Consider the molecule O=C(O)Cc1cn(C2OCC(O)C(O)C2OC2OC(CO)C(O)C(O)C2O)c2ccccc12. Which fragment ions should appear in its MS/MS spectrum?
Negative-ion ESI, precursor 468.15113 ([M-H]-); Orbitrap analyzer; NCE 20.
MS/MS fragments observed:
INTENSE (> 30 %) at m/z 468.14930 [C21H26NO11-].
MODERATE (5–30 %) at m/z 130.06584 [C9H8N-] 262.10901 [C14H16NO4-] 306.09625 [C15H16NO6-].
